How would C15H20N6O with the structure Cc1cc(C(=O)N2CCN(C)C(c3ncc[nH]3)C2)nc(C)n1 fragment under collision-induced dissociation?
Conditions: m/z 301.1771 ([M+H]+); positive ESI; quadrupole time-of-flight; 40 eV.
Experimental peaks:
```
• (69.0441 | 38) C3H5N2+
• (82.0646 | 21) C5H8N+
• (83.0597 | 57) C4H7N2+
• (97.0759 | 62) C5H9N2+
• (98.0839 | 1000) C5H10N2+
• (107.0599 | 34) C6H7N2+
• (176.0813 | 40) C9H10N3O+
• (190.0978 | 47) C10H12N3O+
• (192.1126 | 21) C10H14N3O+
• (233.1406 | 151) C12H17N4O+
```
